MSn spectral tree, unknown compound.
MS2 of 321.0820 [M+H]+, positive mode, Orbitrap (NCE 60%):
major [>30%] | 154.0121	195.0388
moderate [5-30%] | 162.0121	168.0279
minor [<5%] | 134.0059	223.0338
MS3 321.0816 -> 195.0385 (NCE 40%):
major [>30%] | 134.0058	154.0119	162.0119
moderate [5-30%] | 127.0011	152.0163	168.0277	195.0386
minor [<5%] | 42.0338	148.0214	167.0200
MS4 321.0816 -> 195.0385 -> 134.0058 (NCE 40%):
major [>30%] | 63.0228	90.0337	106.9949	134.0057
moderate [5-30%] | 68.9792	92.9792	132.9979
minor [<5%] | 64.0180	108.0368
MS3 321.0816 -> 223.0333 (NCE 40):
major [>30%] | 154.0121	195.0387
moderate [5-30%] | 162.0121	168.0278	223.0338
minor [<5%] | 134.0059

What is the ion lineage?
C14H14FN4O2S+ -(C5H6N2O2)-> C9H8FN2S+ -(C2H4FN)-> C7H4NS+
C14H14FN4O2S+ -(C4H6N2O)-> C10H8FN2OS+
{"formula": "C14H13FN4O2S", "smiles": "C(C(=O)Nc1cc(C)on1)N(C)c1nc2c(F)cccc2s1"}
